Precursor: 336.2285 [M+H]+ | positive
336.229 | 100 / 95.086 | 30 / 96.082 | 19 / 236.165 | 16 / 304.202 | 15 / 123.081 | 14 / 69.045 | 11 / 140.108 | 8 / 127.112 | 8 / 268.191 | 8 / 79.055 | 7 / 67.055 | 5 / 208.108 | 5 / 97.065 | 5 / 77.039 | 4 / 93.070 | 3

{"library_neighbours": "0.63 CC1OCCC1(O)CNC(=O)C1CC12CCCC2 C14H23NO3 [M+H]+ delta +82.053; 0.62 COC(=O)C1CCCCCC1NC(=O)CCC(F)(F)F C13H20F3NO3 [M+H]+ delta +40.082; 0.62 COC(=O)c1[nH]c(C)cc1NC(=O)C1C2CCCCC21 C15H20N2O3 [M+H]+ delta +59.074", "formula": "C18H29N3O3", "fragments": "304.202 C17H26N3O2+, 236.165 C14H22NO2+, 123.081 C8H11O+, 96.082 C6H10N+, 95.086 C7H11+", "groups": "amide, alcohol, methoxy, imidazole", "smiles": "COC1(C(=O)NC2CC(Cn3ccnc3)CC2O)CCCCCC1", "instrument": "Bruker timsTOF Pro 2", "collision_energy": "stepped 20/40/60 eV", "ccs": "190.1"}
